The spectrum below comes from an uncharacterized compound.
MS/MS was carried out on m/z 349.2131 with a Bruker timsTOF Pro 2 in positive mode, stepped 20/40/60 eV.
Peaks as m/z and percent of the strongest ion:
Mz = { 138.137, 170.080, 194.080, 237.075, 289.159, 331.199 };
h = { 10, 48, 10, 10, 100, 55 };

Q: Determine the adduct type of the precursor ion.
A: [M+H]+
Q: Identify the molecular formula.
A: C19H28N2O4
Q: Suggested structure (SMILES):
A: CC1CC(C(=O)O)CN(C(=O)NCCc2ccc(OC(C)C)cc2)C1
